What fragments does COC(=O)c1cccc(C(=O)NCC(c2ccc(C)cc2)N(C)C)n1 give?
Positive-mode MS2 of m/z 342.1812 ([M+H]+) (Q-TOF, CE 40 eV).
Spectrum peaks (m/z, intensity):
No.	M/Z	rel. int.	annotation
1	91.054	3.7	C7H7+
2	92.050	5.0	C6H6N+
3	105.070	9.2	C8H9+
4	115.055	9.8	C9H7+
5	117.070	32.6	C9H9+
6	122.024	2.4	C6H4NO2+
7	136.040	100.0	C7H6NO2+
8	164.035	6.4	C8H6NO3+
9	192.054	2.0
10	211.087	3.8
11	219.093	41.0	C15H11N2+
12	221.071	3.8
13	222.078	2.8
14	235.087	20.2	C15H11N2O+
15	237.102	3.3	C15H13N2O+
16	265.098	3.9	C16H13N2O2+
17	279.114	13.9	C17H15N2O2+
18	297.125	3.2	C17H17N2O3+
